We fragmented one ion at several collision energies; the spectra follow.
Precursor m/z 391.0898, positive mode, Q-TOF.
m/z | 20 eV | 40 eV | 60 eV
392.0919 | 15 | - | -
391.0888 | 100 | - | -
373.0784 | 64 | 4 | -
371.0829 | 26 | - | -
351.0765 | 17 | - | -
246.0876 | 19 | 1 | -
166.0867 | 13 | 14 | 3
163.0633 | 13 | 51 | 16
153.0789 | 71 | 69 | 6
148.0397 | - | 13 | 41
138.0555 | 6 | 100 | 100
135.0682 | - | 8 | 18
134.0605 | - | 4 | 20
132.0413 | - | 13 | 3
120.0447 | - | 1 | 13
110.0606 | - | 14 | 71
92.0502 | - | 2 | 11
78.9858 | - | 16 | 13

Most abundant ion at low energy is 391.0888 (C14H17F2N4O5S+); at high energy it is 138.0555 (C7H8NO2+).
{"adduct": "[M+H]+", "fragments": "373.0784 C14H15F2N4O4S+; 371.0829 C14H16FN4O5S+; 351.0765 C14H15N4O5S+; 246.0876 C12H12N3O3+; 166.0867 C9H12NO2+; 148.0397 C8H6NO2+; 138.0555 C7H8NO2+; 134.0605 C8H8NO+", "formula": "C14H16F2N4O5S", "smiles": "COc1ccc(NC(=O)Cn2nc(C(F)F)c(S(C)(=O)=O)n2)cc1OC"}
